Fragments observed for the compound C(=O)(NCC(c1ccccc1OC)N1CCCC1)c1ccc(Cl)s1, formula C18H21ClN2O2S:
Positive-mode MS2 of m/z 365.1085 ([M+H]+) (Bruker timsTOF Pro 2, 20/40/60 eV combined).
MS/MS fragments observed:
| m/z | Abundance | Ion |
| :-: | :-: | :-: |
| 365.1091 | 10 | C18H22ClN2O2S+ |
| 294.0358 | 38 | C14H13ClNO2S+ |
| 176.0711 | 10 | C10H10NO2+ |
| 144.9514 | 100 | C5H2ClOS+ |
| 116.9562 | 5 | C4H2ClS+ |
| 72.9841 | 5 |  |
Collision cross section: 183.6
